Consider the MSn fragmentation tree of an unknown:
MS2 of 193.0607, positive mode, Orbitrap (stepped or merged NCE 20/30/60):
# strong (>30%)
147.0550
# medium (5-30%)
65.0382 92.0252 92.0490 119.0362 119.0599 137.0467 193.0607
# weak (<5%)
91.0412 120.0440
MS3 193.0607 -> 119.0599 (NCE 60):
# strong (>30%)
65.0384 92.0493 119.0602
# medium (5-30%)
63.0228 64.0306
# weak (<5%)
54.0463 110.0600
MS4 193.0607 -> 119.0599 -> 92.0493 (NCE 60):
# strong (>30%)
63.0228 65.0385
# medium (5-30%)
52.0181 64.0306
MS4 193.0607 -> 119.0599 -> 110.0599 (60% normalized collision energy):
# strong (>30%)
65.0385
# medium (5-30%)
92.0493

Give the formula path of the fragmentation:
C9H9N2O3+ -(C2H2O3)-> C7H7N2+ -(CHN)-> C6H6N+
- Which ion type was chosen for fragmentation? [M+H]+
- Empirical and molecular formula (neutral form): C9H8N2O3
- Compound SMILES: O=C(O)Cn1[nH]c2ccccc2c1=O
